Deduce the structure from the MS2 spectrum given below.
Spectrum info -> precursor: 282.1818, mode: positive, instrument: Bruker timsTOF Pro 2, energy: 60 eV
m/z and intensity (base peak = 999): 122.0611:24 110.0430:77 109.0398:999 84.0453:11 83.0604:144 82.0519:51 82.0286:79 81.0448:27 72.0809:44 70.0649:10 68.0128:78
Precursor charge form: [M+H]+. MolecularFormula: C14H23N3O3. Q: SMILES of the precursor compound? Cc1c(C(=O)NC(C(=O)O)C(C)C)cnn1CC(C)C.
